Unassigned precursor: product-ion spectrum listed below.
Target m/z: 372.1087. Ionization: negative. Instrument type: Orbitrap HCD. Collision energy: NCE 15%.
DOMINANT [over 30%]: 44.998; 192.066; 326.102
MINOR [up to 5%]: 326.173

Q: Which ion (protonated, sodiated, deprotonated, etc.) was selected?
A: [M+HCOO]-
Q: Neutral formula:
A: C18H17NO5
Q: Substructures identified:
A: amide; alcohol; methoxy; benzene ring; furan
Q: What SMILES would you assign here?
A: COc1cccc(C(=O)NCC(O)c2ccc(-c3ccco3)o2)c1
